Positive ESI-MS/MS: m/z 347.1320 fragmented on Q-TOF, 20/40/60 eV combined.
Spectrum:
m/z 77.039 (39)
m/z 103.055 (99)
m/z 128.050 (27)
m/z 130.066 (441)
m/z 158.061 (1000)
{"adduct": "[M+H]+", "neutral_mass": "346.1241", "fragments": "130.066 C9H8N+", "formula": "C17H16F2N4O2", "rdbe": "11", "groups": "amide, benzene ring, indole", "name": "N-{1-[5-(difluoromethyl)-1,2,4-oxadiazol-3-yl]cyclobutyl}-1-methyl-1H-indole-4-carboxamide", "smiles": "c1(C2(NC(=O)c3cccc4c3ccn4C)CCC2)noc(C(F)F)n1"}
